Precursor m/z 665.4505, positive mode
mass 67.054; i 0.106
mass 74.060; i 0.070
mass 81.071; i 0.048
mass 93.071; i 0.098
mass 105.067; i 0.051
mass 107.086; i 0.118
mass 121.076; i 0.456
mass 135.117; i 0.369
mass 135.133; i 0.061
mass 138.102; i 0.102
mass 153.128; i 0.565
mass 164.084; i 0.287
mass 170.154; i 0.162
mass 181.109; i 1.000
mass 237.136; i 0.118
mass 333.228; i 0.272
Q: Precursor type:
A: [2M+H]+
Q: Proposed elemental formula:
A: C18H28N4O2
Q: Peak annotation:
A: 164.084 C8H10N3O+, 107.086 C8H11+, 93.071 C7H9+, 81.071 C6H9+, 74.060 C3H8NO+, 67.054 C5H7+
Q: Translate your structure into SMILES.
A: O=C(NC1CCc2[nH]ncc2C1)NC1CCOC2(CCCCC2)C1
Q: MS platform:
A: Bruker timsTOF Pro 2
Q: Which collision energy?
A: 60 eV
Q: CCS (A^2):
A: 270.1
